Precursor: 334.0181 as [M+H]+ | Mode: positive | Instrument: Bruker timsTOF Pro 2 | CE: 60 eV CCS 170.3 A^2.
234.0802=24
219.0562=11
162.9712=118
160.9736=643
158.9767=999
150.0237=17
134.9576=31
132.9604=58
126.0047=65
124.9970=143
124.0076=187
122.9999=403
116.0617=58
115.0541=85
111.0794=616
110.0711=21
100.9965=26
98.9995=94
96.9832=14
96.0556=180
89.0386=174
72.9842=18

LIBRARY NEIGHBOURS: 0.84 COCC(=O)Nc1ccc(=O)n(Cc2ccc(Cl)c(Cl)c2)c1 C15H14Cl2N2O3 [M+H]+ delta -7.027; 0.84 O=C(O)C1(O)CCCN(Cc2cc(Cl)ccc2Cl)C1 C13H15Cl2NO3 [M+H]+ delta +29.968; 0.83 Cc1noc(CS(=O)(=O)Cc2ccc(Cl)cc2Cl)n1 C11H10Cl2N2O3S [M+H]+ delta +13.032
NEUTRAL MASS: 333.0106
FORMULA: C12H13Cl2N3O2S
FRAGMENTS: 158.9767 C7H5Cl2+; 124.0076 C7H5Cl+; 122.9999 C7H4Cl+; 96.0556 C4H6N3+; 89.0386 C7H5+
SMILES: CCc1nc(CS(=O)(=O)Cc2c(Cl)cccc2Cl)n[nH]1
NAME: 3-{[(2,6-dichlorophenyl)methanesulfonyl]methyl}-5-ethyl-1H-1,2,4-triazole
